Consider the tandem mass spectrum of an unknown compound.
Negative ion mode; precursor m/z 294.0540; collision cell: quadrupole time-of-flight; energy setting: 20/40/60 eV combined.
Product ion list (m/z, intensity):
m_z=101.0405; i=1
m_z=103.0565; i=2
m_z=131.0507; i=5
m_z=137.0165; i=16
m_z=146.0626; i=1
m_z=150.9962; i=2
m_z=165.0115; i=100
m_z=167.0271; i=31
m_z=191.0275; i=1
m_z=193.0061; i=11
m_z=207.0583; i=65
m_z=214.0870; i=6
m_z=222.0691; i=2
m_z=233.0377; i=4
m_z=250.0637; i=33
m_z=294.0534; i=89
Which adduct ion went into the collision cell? [M-H]-. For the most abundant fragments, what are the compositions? 250.0637 C13H13ClNO2-; 193.0061 C10H6ClO2-; 167.0271 C9H8ClO-; 165.0115 C9H6ClO-; 137.0165 C8H6Cl-. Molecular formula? C14H14ClNO4. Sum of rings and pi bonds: 8. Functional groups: carboxylic acid; amide; benzene ring; furan; aryl chloride. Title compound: 2-[(7-chloro-3-methyl-1-benzofuran-2-yl)formamido]-2-methylpropanoic acid. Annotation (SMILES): Cc1c(C(=O)NC(C)(C)C(=O)O)oc2c(Cl)cccc12.
